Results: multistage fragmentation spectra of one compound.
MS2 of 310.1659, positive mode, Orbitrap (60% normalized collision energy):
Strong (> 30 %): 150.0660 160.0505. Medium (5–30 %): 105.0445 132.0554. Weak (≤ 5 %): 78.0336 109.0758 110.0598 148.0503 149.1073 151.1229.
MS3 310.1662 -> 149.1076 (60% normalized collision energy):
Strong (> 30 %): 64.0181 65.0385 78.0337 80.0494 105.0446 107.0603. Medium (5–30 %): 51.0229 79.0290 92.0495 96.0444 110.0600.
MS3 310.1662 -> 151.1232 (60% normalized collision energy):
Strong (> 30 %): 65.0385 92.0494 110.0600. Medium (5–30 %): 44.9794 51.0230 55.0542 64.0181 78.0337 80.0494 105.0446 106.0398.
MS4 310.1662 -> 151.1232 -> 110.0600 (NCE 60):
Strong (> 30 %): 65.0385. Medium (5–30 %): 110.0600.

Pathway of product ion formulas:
C17H20N5O+ -(C8H7N3O)-> C9H13N2+
C17H20N5O+ -(C8H5N3O)-> C9H15N2+
{"adduct": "[M+H]+", "formula": "C17H19N5O", "smiles": "Cc1[nH]nc2ncc(C(=O)N(Cc3ccccn3)C(C)C)cc12"}
